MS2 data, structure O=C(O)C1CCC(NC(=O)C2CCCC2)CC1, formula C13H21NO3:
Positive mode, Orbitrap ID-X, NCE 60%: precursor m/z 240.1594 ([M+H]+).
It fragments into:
-----
69.0695 ... 100 = C5H9+
81.0696 ... 94 = C6H9+
126.0910 ... 76 = C7H12NO+
79.0539 ... 27 = C6H7+
114.0911 ... 18 = C6H12NO+
83.0852 ... 13 = C6H11+
41.0384 ... 11 = C3H5+
55.0540 ... 8 = C4H7+
96.0804 ... 3 = C6H10N+
67.0539 ... 3 = C5H7+
53.0383 ... 3 = C4H5+
108.0804 ... 3 = C7H10N+
44.0130 ... 2 = CH2NO+
-----
